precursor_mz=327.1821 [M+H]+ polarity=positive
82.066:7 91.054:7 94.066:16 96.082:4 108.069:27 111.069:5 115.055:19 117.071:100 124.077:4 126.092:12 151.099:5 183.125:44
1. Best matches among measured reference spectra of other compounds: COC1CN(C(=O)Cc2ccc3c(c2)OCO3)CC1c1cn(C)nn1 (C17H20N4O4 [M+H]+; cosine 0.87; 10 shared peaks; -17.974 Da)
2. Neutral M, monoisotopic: 326.1743
3. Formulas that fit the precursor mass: C18H22N4O2 (+1.7 ppm), C15H23FN4O3 (-1.8 ppm), C14H27FO7 (+2.3 ppm), C17H26O6 (+5.8 ppm); 34 CHNOPSFCl formulas within 10 ppm
4. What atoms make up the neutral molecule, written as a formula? C18H22N4O2
5. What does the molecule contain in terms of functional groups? amide, methoxy, benzene ring, pyrrolidine
6. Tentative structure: COC1CN(C(=O)C2Cc3ccccc3C2)CC1c1cn(C)nn1
7. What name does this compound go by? 4-[(3S,4S)-1-(2,3-dihydro-1H-indene-2-carbonyl)-4-methoxypyrrolidin-3-yl]-1-methyl-1H-1,2,3-triazole
8. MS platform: Bruker timsTOF Pro 2
9. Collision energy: 40 eV
10. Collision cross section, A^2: 177.9
